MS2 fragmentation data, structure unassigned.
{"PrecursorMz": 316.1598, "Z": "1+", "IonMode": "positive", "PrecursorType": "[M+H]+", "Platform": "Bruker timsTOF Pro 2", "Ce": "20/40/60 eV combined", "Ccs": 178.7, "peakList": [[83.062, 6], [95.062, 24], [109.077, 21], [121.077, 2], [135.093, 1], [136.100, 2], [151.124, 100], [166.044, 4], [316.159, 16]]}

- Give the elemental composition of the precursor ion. C16H22N5S+
- m/z 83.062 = C4H7N2+
- Single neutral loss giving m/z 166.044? C9H14N2
- Which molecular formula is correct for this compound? C16H21N5S
- Detected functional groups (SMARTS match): aniline nitrogen; thiophene; pyrazole; pyrimidine
- Suggested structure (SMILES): Cc1csc2ncnc(NC(c3cnn(C)c3)C(C)(C)C)c12
